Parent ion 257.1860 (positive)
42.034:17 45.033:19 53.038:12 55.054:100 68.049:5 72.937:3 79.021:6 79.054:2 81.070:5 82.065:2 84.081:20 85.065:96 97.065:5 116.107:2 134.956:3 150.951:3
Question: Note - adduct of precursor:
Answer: [M+H]+
Question: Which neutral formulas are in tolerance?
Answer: C13H24N2O3 (+0.1 ppm)
Question: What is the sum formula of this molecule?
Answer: C13H24N2O3
Question: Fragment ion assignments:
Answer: 85.065 C5H9O+; 84.081 C5H10N+; 55.054 C4H7+; 45.033 C2H5O+; 42.034 C2H4N+
Question: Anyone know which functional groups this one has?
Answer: methoxy; urea
Question: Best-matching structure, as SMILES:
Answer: COC1CC(N(C)C(=O)NCC2CCCOC2)C1
Question: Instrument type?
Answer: Orbitrap ID-X
Question: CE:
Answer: NCE 60
